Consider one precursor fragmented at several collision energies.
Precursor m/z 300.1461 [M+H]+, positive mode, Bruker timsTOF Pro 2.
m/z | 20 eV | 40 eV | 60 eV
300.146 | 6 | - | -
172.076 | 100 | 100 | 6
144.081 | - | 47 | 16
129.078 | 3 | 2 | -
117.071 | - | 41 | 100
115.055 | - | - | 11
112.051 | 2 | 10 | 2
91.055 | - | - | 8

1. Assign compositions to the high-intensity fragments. 172.076 C11H10NO+, 144.081 C10H10N+, 115.055 C9H7+
2. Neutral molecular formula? C15H17N5O2
3. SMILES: Cc1ccc2[nH]c(C(=O)NCc3n[nH]c(=O)n3C)cc2c1C
